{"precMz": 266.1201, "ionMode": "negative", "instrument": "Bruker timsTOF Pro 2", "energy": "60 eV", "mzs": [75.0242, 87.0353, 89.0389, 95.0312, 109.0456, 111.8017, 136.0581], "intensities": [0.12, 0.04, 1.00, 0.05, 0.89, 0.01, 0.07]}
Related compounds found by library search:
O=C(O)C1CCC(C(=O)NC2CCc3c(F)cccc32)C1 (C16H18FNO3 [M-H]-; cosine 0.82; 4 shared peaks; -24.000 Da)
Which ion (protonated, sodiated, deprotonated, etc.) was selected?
[M-H]-
Composition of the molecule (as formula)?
C14H18FNO3
Note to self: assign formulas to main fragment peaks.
136.0581 C8H7FN-, 109.0456 C7H6F-, 95.0312 C6H4F-, 89.0389 C7H5-, 75.0242 C6H3-
Best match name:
2-{[(3-fluorophenyl)methyl][(oxolan-2-yl)methyl]amino}acetic acid
2D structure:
C1(CN(CC(=O)O)Cc2cccc(F)c2)CCCO1
